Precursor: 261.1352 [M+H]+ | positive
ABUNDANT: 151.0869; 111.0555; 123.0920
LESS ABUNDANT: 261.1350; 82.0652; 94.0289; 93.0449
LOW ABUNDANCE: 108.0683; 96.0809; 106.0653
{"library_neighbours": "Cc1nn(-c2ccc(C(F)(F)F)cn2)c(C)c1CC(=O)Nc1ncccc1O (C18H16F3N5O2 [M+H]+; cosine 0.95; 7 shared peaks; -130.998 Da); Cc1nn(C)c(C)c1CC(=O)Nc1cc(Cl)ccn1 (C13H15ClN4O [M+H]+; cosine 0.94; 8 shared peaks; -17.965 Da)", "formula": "C13H16N4O2", "precursor_ion": "C13H17N4O2+", "smiles": "Cc1nn(C)c(C)c1CC(=O)Nc1ncccc1O", "instrument": "Bruker timsTOF Pro 2", "collision_energy": "20/40/60 eV combined", "ccs": "160.3"}
